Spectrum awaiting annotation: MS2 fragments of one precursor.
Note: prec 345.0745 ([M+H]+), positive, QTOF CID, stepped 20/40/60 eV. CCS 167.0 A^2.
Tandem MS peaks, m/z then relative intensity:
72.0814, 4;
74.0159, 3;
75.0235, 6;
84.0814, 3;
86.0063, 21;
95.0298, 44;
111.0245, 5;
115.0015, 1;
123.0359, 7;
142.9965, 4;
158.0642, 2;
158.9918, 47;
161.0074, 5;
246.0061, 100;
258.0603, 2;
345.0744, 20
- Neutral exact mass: 344.0665
- Which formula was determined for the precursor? C14H18FN2O3S2+
- For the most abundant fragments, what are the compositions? 246.0061 C9H9FNO2S2+, 161.0074 C6H6FO2S+, 158.9918 C6H4FO2S+, 142.9965 C6H4FOS+, 95.0298 C6H4F+, 86.0063 C3H4NS+, 84.0814 C5H10N+, 72.0814 C4H10N+
- Write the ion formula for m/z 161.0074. C6H6FO2S+
- Assign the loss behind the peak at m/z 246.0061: C5H9NO
- What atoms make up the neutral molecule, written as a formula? C14H17FN2O3S2
- What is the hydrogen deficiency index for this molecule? 7
- What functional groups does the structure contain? amide; sulfonamide; thioether; benzene ring; aryl fluoride
- Identified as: N-cyclopropyl-3-(2-fluorobenzenesulfonyl)-N-methyl-1,3-thiazolidine-4-carboxamide
- Enter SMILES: CN(C(=O)C1CSCN1S(=O)(=O)c1ccccc1F)C1CC1
